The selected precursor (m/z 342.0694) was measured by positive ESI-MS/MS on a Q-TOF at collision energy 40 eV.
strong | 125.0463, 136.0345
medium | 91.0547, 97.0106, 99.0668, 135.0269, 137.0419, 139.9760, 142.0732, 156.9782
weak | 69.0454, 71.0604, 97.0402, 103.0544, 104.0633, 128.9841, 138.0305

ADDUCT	[M+H]+
NEUTRAL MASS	341.0616
FORMULA	C12H15N5O3S2
SMILES	CC1CC(NC(=O)Nc2cn(C)nn2)c2ccsc2S1(=O)=O
